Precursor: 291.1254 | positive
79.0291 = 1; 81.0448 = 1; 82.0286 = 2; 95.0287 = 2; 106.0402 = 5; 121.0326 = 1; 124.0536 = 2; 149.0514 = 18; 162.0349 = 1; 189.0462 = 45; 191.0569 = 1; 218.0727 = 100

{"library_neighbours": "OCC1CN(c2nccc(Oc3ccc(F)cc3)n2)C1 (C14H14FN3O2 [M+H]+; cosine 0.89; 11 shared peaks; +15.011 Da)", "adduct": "[M+H]+", "formula": "C14H15FN4O2", "groups": "amide, benzene ring, pyrimidine, aryl fluoride", "smiles": "CCNC(=O)CNc1nccc(Oc2ccc(F)cc2)n1", "instrument": "Bruker timsTOF Pro 2", "collision_energy": "40 eV", "ccs": "170.5"}
